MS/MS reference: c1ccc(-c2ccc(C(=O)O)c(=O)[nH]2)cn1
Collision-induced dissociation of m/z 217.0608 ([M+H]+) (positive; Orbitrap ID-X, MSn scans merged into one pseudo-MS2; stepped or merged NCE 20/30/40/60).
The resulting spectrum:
217.0607|0.34  199.0501|1.00  171.0553|0.52  143.0603|0.68  142.0525|0.30  134.0599|0.13  117.0572|0.02  116.0494|0.42  115.0416|0.06  114.0337|0.03  105.0446|0.03  89.0385|0.19  88.0306|0.02  79.0416|0.04  63.0228|0.05
